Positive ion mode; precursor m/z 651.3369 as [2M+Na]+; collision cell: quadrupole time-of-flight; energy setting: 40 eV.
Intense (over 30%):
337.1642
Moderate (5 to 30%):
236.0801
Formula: C17H22N4O2
Fragments: 337.1642 C17H22N4NaO2+, 236.0801 C12H11N3NaO+
Groups: urea; benzene ring; morpholine; pyrazole
Smiles: n1c(NC(=O)N2CCOCC2C)cc(C)n1-c1ccc(C)cc1
Name: 3-methyl-N-[5-methyl-1-(4-methylphenyl)-1H-pyrazol-3-yl]morpholine-4-carboxamide
